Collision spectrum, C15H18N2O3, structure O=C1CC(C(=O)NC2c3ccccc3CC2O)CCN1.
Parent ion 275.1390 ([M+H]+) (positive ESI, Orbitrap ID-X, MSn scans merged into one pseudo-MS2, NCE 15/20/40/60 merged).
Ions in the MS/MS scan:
tall (above 30% of base peak) | 143.081, 126.055, 133.065, 105.070, 55.054
medium (5-30%) | 98.060, 257.128, 55.018, 125.071, 70.065, 115.054, 79.054, 91.054, 275.140, 103.054, 95.049
short (below 5%) | 77.039, 132.081
